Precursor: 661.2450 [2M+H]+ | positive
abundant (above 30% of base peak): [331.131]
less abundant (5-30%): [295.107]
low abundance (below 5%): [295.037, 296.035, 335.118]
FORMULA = C15H17F3N2O3
INSTRUMENT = Bruker timsTOF Pro 2
COLLISION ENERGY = 60 eV
CCS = 238.9
